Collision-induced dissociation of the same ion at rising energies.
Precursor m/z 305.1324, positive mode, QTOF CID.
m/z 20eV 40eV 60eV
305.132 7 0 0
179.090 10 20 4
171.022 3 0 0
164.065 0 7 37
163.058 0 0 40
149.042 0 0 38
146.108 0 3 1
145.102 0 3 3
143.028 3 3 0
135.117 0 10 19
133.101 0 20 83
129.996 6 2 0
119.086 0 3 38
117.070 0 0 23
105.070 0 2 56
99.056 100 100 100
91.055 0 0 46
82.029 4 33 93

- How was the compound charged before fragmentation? [M+H]+
- Interpreted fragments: 179.090 C11H15S+; 164.065 C10H12S+; 163.058 C10H11S+; 149.042 C9H9S+; 135.117 C10H15+; 133.101 C10H13+; 119.086 C9H11+; 117.070 C9H9+
- Formula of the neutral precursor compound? C16H20N2O2S
- Report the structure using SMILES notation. Cc1cc(NC(=O)CSc2c(C)c(C)cc(C)c2C)on1
